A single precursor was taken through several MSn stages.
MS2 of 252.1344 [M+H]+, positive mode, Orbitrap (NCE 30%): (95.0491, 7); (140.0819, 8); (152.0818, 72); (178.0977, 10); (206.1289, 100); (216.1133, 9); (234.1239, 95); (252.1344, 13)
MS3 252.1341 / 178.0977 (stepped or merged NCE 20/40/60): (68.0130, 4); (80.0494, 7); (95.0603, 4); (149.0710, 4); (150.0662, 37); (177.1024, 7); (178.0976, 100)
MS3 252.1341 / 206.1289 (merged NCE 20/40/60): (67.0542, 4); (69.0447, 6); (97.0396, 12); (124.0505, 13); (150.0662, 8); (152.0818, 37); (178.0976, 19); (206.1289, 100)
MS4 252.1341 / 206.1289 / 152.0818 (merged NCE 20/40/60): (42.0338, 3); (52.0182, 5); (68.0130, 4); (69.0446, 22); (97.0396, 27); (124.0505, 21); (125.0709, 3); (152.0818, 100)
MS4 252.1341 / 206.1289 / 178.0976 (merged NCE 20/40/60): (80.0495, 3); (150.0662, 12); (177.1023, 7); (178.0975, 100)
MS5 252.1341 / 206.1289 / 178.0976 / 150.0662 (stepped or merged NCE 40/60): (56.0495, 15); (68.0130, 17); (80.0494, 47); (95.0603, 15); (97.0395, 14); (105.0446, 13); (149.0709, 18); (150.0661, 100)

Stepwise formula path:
C12H18N3O3+, minus C3H6O2 gives C9H12N3O+
C12H18N3O3+, minus CH2O2 gives C11H16N3O+, minus C4H6 gives C7H10N3O+
C12H18N3O3+, minus CH2O2 gives C11H16N3O+, minus C2H4 gives C9H12N3O+, minus C2H4 gives C7H8N3O+
Formula: C12H17N3O3. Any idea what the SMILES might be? CCn1ccnc(N2CCC(C(=O)O)CC2)c1=O.
